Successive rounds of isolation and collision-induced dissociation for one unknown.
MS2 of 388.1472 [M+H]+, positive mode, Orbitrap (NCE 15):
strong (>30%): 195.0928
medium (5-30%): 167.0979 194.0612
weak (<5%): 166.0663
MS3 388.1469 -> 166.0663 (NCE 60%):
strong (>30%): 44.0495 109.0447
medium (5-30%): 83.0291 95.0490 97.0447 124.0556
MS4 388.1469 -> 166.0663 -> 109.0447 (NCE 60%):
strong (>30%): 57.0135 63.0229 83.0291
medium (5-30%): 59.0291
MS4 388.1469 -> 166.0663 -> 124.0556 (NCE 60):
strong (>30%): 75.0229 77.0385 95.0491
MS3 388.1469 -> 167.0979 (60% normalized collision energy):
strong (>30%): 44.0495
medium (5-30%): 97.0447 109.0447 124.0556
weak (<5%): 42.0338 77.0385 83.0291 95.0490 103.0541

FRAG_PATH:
C20H20F2N3O3+ -(C11H11FN2O2)-> C9H9FNO+ -(C2H3NO)-> C7H6F+
C20H20F2N3O3+ -(C11H11FN2O2)-> C9H9FNO+ -(C2H2O)-> C7H7FN+
C20H20F2N3O3+ -(C11H8FNO3)-> C9H12FN2+
So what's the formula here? C20H19F2N3O3. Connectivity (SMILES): C1CN(C(=O)CNC(=O)Cc2cccc(F)c2)C(c2ccccc2F)C(=O)N1.
